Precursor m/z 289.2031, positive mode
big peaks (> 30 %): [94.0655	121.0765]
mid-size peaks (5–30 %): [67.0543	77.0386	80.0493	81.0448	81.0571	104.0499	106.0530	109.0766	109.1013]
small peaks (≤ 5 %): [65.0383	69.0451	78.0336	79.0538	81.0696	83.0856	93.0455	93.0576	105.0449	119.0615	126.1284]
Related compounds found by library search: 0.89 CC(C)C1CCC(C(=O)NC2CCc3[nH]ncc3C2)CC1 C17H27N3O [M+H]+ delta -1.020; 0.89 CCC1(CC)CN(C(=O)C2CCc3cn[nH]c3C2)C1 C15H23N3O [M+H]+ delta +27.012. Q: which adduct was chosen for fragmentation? [M+H]+. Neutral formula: C16H24N4O. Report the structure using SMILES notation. C1CCCC2(C1)CC2NC(=O)NC1CCCc2cn[nH]c21. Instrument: Bruker timsTOF Pro 2. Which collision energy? 60 eV. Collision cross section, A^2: 172.3.
